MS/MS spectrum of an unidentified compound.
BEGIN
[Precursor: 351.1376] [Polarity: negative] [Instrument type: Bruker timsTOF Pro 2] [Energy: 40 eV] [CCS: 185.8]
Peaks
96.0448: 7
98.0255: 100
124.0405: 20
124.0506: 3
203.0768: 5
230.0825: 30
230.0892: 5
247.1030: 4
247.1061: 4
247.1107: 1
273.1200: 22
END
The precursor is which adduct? [M-H]-. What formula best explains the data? C17H24N2O4S. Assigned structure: C(=O)(NC(C)CS(C)=O)C1CC(=O)N(Cc2ccc(OC)cc2)C1.
